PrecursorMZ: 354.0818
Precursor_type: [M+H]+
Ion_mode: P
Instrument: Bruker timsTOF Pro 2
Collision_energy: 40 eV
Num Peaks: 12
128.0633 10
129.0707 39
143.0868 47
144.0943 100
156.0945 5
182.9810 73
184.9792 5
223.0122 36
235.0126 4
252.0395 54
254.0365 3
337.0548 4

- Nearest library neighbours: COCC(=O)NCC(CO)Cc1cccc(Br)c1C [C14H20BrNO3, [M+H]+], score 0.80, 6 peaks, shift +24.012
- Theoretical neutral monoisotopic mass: 353.0739
- what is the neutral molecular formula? C15H20BrN3O2
- Determine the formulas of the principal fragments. 252.0395 C12H15BrN+, 182.9810 C8H8Br+, 144.0943 C11H12+, 143.0868 C11H11+, 129.0707 C10H9+
- Putative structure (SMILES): c1(C)cc(C2CCCN2CCC(=O)NC(N)=O)ccc1Br
